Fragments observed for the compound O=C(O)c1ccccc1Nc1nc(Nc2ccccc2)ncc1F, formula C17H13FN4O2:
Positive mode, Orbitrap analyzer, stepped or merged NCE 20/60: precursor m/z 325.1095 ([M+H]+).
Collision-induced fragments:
[65.0385, 8] / [94.0650, 4] = C6H8N+ / [95.0490, 4] = C6H7O+ / [161.0509, 5] / [163.0666, 4] / [177.0459, 4] / [188.0618, 4] = C10H7FN3+ / [205.0408, 4] / [207.0564, 12] / [262.0773, 8] = C16H9FN3+ / [264.0929, 8] = C16H11FN3+ / [325.1093, 100] = C17H14FN4O2+
